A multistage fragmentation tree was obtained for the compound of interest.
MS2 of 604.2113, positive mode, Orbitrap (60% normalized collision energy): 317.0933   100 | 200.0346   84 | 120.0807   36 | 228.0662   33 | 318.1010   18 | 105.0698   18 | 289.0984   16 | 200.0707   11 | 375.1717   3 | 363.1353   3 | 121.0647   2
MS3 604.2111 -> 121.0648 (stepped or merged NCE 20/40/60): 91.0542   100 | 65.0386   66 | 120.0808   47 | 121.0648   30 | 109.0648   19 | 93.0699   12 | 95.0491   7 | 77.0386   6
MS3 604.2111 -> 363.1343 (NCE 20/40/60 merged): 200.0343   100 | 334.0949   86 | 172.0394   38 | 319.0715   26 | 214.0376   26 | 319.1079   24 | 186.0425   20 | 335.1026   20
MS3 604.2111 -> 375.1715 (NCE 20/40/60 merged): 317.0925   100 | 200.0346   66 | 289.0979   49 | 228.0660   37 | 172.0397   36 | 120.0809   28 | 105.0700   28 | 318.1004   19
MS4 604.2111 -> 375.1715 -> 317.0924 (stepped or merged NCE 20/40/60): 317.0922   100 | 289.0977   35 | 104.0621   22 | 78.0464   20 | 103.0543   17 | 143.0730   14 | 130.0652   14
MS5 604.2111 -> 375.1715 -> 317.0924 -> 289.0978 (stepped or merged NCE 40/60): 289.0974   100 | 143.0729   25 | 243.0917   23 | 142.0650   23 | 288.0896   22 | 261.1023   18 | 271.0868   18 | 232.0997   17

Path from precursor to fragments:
C32H34N3O7S+ -(C24H25N3O6S)-> C8H9O+
C32H34N3O7S+ -(C9H11NO4S)-> C23H23N2O3+ -(C4H10)-> C19H13N2O3+ -(CO)-> C18H13N2O2+
Question: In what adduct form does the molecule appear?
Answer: [M+H]+
Question: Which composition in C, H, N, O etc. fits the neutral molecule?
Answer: C32H33N3O7S
Question: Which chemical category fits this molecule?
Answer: Pyrroloquinolines
Question: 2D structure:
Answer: C(c1ccc(N2Cc3c(c(OCC)c4cccnc4c3OCC)C2=O)c(C)c1)S(=O)(=O)NC(=O)Cc1ccccc1OC
